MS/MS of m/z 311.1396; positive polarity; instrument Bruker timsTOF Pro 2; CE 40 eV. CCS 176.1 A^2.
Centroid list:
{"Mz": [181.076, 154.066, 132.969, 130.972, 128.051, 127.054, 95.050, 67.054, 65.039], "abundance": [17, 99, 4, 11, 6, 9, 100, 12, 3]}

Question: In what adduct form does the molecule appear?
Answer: [M+H]+
Question: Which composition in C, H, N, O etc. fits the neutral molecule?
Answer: C18H18N2O3
Question: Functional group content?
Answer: carboxylic acid; amide; benzene ring; pyridine
Question: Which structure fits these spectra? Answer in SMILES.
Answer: O=C(NC1CCCC1C(=O)O)c1cccc(-c2ccccc2)n1
